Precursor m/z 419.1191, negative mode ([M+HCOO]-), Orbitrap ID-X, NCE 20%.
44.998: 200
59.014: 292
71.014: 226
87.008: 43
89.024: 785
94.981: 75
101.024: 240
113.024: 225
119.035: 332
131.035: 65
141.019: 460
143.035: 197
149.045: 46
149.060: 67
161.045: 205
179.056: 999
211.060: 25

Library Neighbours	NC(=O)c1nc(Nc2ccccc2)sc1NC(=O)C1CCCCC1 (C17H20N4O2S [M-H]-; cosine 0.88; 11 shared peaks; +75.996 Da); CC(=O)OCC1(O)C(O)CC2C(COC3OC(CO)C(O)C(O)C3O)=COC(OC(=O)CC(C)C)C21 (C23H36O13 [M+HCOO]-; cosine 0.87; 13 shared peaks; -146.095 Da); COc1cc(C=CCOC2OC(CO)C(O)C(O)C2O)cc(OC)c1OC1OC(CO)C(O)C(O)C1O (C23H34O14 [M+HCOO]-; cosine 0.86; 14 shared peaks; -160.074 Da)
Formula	C16H22O10
Fragments	179.056 C6H11O6-; 141.019 C6H5O4-; 119.035 C4H7O4-; 89.024 C3H5O3-; 59.014 C2H3O2-
Diagnostic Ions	113.024 = hexuronic-acid or hexose ring fragment; 59.014 = acetate or sugar cross-ring ion
Class	Organic oxygen compounds > Organooxygen compounds > Carbohydrates and carbohydrate conjugates
Groups	lactone, alcohol, glycoside
Name	Swertiamarin
Smiles	C1=C2C(=O)OCCC2(O)C(C=C)C(OC2OC(CO)C(O)C(O)C2O)O1
